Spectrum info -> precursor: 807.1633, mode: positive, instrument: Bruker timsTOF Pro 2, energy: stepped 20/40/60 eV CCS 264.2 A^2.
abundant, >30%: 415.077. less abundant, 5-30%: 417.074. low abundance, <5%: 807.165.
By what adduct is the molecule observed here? [2M+Na]+. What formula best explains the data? C18H20N2O4S2. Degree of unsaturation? 10.
